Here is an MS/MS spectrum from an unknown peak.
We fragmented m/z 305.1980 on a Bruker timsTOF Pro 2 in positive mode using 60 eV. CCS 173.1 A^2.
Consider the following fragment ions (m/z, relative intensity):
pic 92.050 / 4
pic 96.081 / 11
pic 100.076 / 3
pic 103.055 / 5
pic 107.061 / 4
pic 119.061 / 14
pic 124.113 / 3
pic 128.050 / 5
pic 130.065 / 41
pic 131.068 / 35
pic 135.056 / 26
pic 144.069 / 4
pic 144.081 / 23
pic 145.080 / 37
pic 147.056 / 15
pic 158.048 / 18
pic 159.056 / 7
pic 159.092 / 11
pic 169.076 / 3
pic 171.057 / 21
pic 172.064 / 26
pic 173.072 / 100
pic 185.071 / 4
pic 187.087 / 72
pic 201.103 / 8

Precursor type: [M+H]+
Mass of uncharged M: 304.1899
Parent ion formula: C16H25N4O2+
List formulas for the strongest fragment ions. 187.087 C11H11N2O+; 173.072 C10H9N2O+; 172.064 C10H8N2O+; 171.057 C10H7N2O+; 135.056 C7H7N2O+
Note: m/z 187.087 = C11H11N2O+
Mass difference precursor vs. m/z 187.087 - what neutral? C5H14N2O
Provide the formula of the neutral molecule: C16H24N4O2
Double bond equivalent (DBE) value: 7
Detected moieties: alcohol, primary amine, tertiary amine, benzene ring, piperidine, imidazole
Give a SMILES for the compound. CC(O)(CN)CN1CCC(n2c(=O)[nH]c3ccccc32)CC1
